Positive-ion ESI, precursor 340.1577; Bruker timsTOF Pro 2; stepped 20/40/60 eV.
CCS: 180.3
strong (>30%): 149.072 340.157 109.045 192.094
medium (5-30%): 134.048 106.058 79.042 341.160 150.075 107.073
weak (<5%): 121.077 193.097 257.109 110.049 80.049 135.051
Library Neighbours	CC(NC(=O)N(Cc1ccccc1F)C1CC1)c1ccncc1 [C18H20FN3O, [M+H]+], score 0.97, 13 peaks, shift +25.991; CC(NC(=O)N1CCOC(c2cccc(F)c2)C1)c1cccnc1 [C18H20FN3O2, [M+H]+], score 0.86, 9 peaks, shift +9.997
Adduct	[M+H]+
Formula	C18H18FN5O
Smiles	CC(NC(=O)Nc1ccnn1Cc1ccccc1F)c1ccncc1
